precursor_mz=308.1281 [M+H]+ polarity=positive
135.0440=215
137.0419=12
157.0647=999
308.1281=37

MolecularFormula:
C19H17NO3
Characteristic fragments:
135.0440 = methylenedioxybenzyl or methoxybenzoyl
Annotation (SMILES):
c1occc1-c1ccc(CNC(=O)c2ccc(OC)cc2)cc1
MS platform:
Orbitrap ID-X
Energy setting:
NCE 20%
